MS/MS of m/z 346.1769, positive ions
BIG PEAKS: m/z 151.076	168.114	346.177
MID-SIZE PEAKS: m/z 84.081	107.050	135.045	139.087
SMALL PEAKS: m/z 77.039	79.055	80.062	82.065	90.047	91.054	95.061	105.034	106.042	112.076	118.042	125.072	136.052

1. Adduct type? [M+H]+
2. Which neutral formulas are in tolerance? C13H26F3N3O2S (-0.5 ppm), C18H29ClFNS (+0.9 ppm), C18H23N3O4 (+2.2 ppm), C21H22F3N (-2.3 ppm); 47 CHNOPSFCl formulas within 10 ppm
3. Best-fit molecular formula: C18H23N3O4
4. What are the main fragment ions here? 168.114 C8H14N3O+; 151.076 C9H11O2+; 139.087 C7H11N2O+; 135.045 C8H7O2+; 107.050 C7H7O+; 91.054 C7H7+; 84.081 C5H10N+; 82.065 C5H8N+
5. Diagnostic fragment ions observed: 107.050 = hydroxybenzyl, 91.054 = benzyl/tropylium, 84.081 = tetrahydropyridinium (piperidine type)
6. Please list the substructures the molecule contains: amide, methoxy, benzene ring, piperidine
7. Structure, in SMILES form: COc1ccc(CC(=O)N2CCCC(c3nc(C)no3)C2)cc1OC
8. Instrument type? Bruker timsTOF Pro 2
9. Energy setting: 20/40/60 eV combined
10. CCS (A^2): 176.0
